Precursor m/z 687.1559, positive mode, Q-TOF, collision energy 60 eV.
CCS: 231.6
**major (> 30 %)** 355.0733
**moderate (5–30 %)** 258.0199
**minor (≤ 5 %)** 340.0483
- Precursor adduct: [2M+Na]+
- Anyone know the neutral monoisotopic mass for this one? 332.0831
- Formula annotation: C16H16N2O4S
- SMILES: COc1ccccc1-c1nc(C(=O)N2CCC(C(=O)O)C2)cs1
